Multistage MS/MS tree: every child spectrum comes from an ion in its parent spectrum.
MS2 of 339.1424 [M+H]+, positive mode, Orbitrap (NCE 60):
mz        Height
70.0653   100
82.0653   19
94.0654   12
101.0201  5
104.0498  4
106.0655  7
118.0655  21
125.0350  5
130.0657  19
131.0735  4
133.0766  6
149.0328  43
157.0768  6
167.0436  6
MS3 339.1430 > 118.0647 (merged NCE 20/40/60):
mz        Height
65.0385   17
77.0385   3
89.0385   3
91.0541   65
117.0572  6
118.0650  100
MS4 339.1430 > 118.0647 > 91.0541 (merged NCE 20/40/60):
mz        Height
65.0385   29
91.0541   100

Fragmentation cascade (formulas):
C16H18F3N4O+ -(C8H10F3N3O)-> C8H8N+ -(CHN)-> C7H7+
{"formula": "C16H17F3N4O", "smiles": "c1ccccc1NC1CCN(C(=O)Cn2ccc(C(F)(F)F)n2)C1"}
